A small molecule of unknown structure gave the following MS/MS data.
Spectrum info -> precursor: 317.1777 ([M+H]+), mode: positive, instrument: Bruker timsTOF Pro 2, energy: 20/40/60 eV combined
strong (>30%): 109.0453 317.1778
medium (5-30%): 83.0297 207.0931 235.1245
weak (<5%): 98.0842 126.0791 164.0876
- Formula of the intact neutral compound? C17H21FN4O
- Please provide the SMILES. C(c1ccccc1F)N1CCCN(c2nc(C3CC3)no2)CC1
